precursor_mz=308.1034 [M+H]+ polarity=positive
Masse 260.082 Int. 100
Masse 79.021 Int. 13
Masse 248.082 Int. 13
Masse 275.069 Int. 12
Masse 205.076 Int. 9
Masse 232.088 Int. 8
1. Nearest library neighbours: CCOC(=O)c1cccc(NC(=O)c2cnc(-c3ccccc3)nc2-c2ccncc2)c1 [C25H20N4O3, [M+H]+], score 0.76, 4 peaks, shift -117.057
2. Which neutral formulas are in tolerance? C9H15ClFN7O2 (+0.5 ppm), C17H13N3O3 (+1.4 ppm), C11H19Cl2N5O (-1.8 ppm), C9H14F5N3O3 (+1.9 ppm), C9H17N5O5S (+3.5 ppm); 23 CHNOPSFCl formulas within 5 ppm
3. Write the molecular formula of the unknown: C17H13N3O3
4. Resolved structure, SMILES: COc1ccc2[nH]c(O)c(-c3[nH]c4ccccc4c3N=O)c2c1
5. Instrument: Orbitrap ID-X
6. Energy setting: NCE 60%
